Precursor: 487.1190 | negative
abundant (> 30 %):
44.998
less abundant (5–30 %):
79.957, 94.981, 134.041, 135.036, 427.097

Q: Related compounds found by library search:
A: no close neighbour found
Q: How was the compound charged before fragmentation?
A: [M+HCOO]-
Q: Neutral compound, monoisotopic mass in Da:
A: 442.1208
Q: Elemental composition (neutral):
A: C22H20ClFN4O3
Q: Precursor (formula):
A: C23H21ClFN4O5-
Q: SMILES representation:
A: COc1cc(=O)n(-c2ccc(F)cc2)nc1C(=O)N1CCN(c2cccc(Cl)c2)CC1
Q: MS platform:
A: Orbitrap ID-X, MSn scans merged into one pseudo-MS2
Q: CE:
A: NCE 15/20/40/60 merged
